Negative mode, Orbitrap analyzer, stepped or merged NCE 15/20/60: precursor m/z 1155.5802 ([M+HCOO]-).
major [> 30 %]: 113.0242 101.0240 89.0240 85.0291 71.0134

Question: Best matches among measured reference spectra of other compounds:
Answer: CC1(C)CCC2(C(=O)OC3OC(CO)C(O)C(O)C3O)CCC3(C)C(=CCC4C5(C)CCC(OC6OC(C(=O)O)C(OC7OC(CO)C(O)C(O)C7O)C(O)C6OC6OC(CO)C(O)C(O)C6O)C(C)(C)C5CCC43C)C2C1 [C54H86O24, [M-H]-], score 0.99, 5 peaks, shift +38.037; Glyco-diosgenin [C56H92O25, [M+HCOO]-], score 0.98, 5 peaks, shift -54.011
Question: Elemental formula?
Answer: C53H90O24
Question: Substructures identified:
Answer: alcohol, glycoside, steroid-type tetracycle
Question: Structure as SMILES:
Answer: C1(O)C(O)COC(OC(CCC(C)C2CCC3(C)C4C(O)CC5C(C)(C)C(OC6OC(CO)C(OC7OC(CO)C(O)C(O)C7O)C(O)C6O)CC(O)C56CC46CCC23C)C(C)(C)OC2OC(CO)C(O)C(O)C2O)C1O
